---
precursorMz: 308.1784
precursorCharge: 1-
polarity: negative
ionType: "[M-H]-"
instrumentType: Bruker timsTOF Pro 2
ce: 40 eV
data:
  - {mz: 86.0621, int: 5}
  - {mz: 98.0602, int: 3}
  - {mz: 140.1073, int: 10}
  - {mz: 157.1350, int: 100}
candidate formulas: C9H24FN9S (-0.9 ppm), C16H24FN3O2 (+1.4 ppm), C9H21F2N9O (+6.4 ppm), C11H27N5O3S (+7.2 ppm); 14 CHNOPSFCl formulas within 10 ppm
formula: C16H24FN3O2
fragments: 157.1350 C8H17N2O-, 140.1073 C8H14NO-, 86.0621 C4H8NO-
smiles: CCCNC(=O)C(CCC)NC(=O)NCc1ccc(F)cc1
